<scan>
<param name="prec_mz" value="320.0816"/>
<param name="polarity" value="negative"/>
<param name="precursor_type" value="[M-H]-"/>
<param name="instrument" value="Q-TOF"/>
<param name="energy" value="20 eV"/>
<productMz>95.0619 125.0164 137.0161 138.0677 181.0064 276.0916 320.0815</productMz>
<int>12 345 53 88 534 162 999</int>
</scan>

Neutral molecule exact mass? 321.0880
Candidate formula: C15H16ClN3O3
Unsaturation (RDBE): 9
Anyone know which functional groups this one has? carboxylic acid; amide; benzene ring; pyrazole; aryl chloride
Compound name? 3-(3-chlorophenyl)-2-[(1,5-dimethyl-1H-pyrazol-3-yl)formamido]propanoic acid
Please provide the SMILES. Cc1cc(C(=O)NC(Cc2cccc(Cl)c2)C(=O)O)nn1C
